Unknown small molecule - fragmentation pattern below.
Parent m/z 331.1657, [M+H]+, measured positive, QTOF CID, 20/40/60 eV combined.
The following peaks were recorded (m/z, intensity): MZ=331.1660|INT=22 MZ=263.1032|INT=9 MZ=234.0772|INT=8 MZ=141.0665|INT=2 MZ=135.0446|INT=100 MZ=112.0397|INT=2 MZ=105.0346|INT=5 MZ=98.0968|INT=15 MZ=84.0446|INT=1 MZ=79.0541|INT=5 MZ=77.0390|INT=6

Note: [M+H]+ assumed; M = 331.1657 - 1.0073 = 330.1584 Da.
Of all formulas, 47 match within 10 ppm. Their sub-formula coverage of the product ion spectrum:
C11H22N8O2S -0.7 ppm, 100%
C18H22N2O4 +1.4 ppm, 100%
C13H23ClN6O2 +4.0 ppm, 100%
Candidate C18H22N2O4 preferred (+1.4 ppm, RDBE 9); candidates such as C11H22N8O2S achieve the same coverage only with more heteroatom kinds.
How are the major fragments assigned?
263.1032 C13H15N2O4+, loss of C5H8
234.0772 C12H12NO4+, loss of C6H11N
135.0446 C8H7O2+, loss of C10H16N2O2
98.0968 C6H12N+, loss of C12H11NO4
77.0390 C6H5+, loss of C12H18N2O4; phenyl
Which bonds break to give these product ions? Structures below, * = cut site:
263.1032 *N1CC(C(=O)NCc2cccc3c2OCO3)CC1=O
234.0772 *C(=O)CC(*)C(=O)NCc1cccc2c1OCO2
135.0446 *Cc1cccc2c1OCO2
98.0968 *CN(*)C1CCCC1
All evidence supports C18H22N2O4 with the connectivity O=C(NCc1cccc2c1OCO2)C1CC(=O)N(C2CCCC2)C1.
